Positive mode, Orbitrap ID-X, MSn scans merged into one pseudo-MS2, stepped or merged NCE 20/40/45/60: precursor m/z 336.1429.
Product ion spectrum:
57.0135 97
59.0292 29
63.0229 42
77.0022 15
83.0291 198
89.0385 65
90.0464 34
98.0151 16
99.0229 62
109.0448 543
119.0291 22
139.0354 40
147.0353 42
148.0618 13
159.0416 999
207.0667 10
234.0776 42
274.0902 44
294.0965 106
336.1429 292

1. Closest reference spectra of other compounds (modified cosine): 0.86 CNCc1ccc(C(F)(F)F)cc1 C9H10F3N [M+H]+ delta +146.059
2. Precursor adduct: [M+H]+
3. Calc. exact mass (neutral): 335.1358
4. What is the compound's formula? C16H16F3N5
5. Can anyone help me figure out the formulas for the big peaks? 294.0965 C13H11F3N5+, 274.0902 C13H10F2N5+, 159.0416 C8H6F3+, 139.0354 C8H5F2+, 109.0448 C7H6F+, 89.0385 C7H5+
6. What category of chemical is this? Purines and purine derivatives
7. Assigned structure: CC(C)n1cnc2c(NCc3cccc(C(F)(F)F)c3)ncnc21
8. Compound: Longdaysin
